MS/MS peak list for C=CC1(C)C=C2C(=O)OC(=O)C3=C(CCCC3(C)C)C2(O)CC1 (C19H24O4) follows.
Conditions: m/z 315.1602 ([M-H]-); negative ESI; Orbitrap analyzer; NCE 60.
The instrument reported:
        mz     Height assignment
================================
    44.998         54      CHO2-
   203.107         83  C13H15O2-
   225.128         36   C16H17O-
   241.123         65  C16H17O2-
   243.137         64  C16H19O2-
   253.123         36  C17H17O2-
   255.138         36  C17H19O2-
   271.169        100  C18H23O2-
